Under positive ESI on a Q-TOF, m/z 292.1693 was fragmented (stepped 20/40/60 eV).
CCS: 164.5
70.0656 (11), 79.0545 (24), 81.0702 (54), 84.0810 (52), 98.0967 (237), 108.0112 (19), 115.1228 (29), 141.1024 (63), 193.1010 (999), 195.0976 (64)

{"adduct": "[M+H]+", "candidate_formulas": "C12H25N3O3S (+1.2 ppm), C17H22FNO2 (-4.9 ppm), C12H22FN3O4 (+8.9 ppm); 14 CHNOPSFCl formulas within 10 ppm", "formula": "C12H25N3O3S", "precursor_ion": "C12H26N3O3S+", "smiles": "CCC(C)NC(=O)N1CCCCC1CNS(C)(=O)=O"}
